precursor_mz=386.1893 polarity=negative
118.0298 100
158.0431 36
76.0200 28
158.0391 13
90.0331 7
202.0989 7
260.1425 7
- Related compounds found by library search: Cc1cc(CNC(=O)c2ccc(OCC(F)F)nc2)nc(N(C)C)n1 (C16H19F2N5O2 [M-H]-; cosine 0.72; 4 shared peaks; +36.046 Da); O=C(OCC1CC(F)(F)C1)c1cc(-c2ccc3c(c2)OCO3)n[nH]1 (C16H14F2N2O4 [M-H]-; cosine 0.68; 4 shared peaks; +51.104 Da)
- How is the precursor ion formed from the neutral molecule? [M+HCOO]-
- Formulas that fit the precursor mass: C17H25F2N3O2 (-1.1 ppm), C20H24FN3O (+2.2 ppm), C10H25F2N9S (-3.1 ppm), C19H29ClFNO (-3.1 ppm), C15H24F5N3 (+6.0 ppm); 31 CHNOPSFCl formulas within 10 ppm
- What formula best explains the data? C17H25F2N3O2
- The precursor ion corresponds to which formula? C18H26F2N3O4-
- Molecular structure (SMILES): C1(NC(=O)c2ccc(OCC(F)F)nc2)CC(C)(C)NC(C)(C)C1
- Instrument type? Bruker timsTOF Pro 2
- Collision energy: 60 eV
- Collision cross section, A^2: 200.7
